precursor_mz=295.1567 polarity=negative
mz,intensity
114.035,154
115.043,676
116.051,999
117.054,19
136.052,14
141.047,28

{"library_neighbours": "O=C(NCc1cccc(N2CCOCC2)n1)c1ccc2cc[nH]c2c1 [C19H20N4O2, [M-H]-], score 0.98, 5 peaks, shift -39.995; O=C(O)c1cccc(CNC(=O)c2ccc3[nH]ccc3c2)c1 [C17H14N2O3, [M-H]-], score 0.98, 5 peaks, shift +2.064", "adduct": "[M-H]-", "formula": "C17H20N4O", "fragments": "116.051 C8H6N-; 115.043 C8H5N-; 114.035 C8H4N-", "smiles": "c12cc[nH]c1ccc(C(=O)Nc1c(C)nn(C(C)C)c1C)c2", "name": "N-[3,5-dimethyl-1-(propan-2-yl)-1H-pyrazol-4-yl]-1H-indole-5-carboxamide", "instrument": "Bruker timsTOF Pro 2", "collision_energy": "60 eV", "ccs": "183.6"}
